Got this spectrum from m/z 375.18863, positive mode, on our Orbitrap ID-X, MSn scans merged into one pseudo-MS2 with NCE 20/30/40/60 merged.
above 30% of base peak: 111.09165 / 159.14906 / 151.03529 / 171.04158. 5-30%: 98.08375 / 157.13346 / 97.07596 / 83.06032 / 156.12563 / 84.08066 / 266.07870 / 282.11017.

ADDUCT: [M+H]+
FORMULA: C18H25F3N2O3
SMILES: CC(O)CN1CCN(C(=O)C(C)(O)c2ccccc2C(F)(F)F)CC1C
